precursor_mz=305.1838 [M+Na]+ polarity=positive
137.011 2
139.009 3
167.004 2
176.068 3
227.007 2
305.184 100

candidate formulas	C15H26N2O3 (+0.8 ppm), C8H26N8OS (-1.6 ppm), C12H27FN2O4 (-3.2 ppm); 6 CHNOPSFCl formulas within 5 ppm
formula	C15H26N2O3
rdbe	4
smiles	O=C1CCCCCN1CC(=O)N1CCCCC1CCO
name	1-{2-[2-(2-hydroxyethyl)piperidin-1-yl]-2-oxoethyl}azepan-2-one
instrument	Orbitrap ID-X
collision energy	stepped or merged NCE 20/45/60
